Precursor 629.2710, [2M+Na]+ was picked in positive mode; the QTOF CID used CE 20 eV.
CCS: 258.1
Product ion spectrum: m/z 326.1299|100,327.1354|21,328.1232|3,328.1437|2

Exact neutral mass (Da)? 303.1405. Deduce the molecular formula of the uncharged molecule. C16H21N3OS. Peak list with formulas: 326.1299 C16H21N3NaOS+.
